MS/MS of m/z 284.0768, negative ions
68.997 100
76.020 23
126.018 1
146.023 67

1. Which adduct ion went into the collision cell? [M-H]-
2. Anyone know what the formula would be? C11H10F3N5O
3. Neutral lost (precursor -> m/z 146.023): C5H6N4O
4. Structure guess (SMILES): Cc1nc(NC(=O)c2ccc(C(F)(F)F)nc2)n(C)n1
5. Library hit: N-(1,3-dimethyl-1H-1,2,4-triazol-5-yl)-6-(trifluoromethyl)pyridine-3-carboxamide
6. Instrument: Bruker timsTOF Pro 2
7. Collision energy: 60 eV
8. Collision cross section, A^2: 160.3
